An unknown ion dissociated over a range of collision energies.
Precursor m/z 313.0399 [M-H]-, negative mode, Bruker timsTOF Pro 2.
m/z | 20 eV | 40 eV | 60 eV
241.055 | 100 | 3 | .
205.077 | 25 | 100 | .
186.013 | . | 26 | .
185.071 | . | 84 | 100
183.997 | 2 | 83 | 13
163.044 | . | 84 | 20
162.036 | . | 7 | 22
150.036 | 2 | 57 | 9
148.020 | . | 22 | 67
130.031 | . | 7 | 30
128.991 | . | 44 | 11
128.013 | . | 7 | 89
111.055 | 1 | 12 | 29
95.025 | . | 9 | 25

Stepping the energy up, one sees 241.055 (C11H11ClFN2O-) lose its lead to 185.071 (C11H9N2O-).
{"fragments": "241.055 C11H11ClFN2O-, 205.077 C11H10FN2O-, 186.013 C8H6ClFNO-, 185.071 C11H9N2O-, 183.997 C8H4ClFNO-, 162.036 C9H5FNO-, 150.036 C8H5FNO-, 128.991 C6H3ClF-", "formula": "C13H12ClFN2O4", "smiles": "O=C(O)C(=O)N1CCN(C(=O)c2ccc(F)c(Cl)c2)CC1"}
